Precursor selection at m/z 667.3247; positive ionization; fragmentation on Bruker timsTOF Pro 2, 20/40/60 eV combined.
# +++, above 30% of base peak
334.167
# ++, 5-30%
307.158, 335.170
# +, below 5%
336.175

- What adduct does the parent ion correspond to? [2M+H]+
- Formula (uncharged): C19H19N5O
- Identify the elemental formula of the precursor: C38H39N10O2+
- Formula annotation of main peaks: 334.167 C19H20N5O+
- Rings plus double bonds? 13
- SMILES: CC1CCCN(C(=O)c2ccc(-n3cncn3)nc2)c2ccccc21
